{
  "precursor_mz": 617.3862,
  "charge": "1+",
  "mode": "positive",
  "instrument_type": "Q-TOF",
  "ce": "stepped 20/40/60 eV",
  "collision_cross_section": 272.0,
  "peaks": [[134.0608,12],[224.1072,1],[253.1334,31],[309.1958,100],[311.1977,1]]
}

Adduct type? [2M+H]+
From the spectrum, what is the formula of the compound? C20H24N2O
Identify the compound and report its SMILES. CC(C)(C)c1ccc2c(c1)CCN2C(=O)c1ccc(CN)cc1
Which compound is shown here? 1-[4-(5-tert-butyl-2,3-dihydro-1H-indole-1-carbonyl)phenyl]methanamine
